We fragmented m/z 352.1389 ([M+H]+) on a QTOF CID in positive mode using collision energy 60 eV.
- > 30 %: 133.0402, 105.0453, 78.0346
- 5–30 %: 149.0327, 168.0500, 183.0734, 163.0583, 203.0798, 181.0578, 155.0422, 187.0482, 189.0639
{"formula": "C16H16F3N5O", "smiles": "Cn1cc(C#N)cc1C(=O)N1CCCC(c2ncc(C(F)(F)F)[nH]2)C1"}
